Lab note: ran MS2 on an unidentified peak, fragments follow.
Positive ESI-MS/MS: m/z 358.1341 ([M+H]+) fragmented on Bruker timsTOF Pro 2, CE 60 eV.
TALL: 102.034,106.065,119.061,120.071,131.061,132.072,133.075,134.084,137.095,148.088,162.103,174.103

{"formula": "C17H19N5O2S", "name": "2-({2-[6-(dimethylamino)pyridazin-3-yl]pyrrolidin-1-yl}sulfonyl)benzonitrile", "smiles": "N(C)(C)c1ccc(C2CCCN2S(=O)(=O)c2ccccc2C#N)nn1"}
